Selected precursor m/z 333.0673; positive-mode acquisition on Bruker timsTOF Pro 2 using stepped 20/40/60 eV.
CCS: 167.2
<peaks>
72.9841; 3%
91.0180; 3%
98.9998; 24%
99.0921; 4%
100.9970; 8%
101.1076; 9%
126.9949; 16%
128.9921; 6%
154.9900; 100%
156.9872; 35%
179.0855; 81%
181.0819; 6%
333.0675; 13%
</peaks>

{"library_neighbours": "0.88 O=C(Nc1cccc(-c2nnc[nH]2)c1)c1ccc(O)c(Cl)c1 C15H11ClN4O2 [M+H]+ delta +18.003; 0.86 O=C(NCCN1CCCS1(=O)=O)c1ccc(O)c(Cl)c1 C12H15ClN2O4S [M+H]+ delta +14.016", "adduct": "[M+H]+", "formula": "C13H17ClN2O4S", "groups": "amide; phenol; sulfonamide; benzene ring; aryl chloride", "name": "2-chloro-4-(4-methanesulfonyl-1,4-diazepane-1-carbonyl)phenol", "smiles": "CS(=O)(=O)N1CCCN(C(=O)c2ccc(O)c(Cl)c2)CC1"}
